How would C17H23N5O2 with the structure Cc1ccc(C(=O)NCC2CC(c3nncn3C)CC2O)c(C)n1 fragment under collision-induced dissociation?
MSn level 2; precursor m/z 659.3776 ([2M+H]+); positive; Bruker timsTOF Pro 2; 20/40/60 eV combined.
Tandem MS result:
#peak_mz int assignment
134.061 14 C8H8NO+
162.103 6 C9H12N3+
179.130 2 C9H15N4+
180.114 3 C9H14N3O+
312.182 10 C17H22N5O+
330.194 100 C17H24N5O2+
Ion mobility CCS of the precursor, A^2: 247.4
